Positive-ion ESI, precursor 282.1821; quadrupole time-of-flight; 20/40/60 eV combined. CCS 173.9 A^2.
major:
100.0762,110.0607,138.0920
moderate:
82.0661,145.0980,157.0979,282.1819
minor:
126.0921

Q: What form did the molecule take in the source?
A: [M+H]+
Q: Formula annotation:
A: C14H23N3O3
Q: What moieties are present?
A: amide; secondary amine; morpholine
Q: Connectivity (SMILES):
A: CCc1noc(CC)c1CNC(=O)C1NCCOC1C
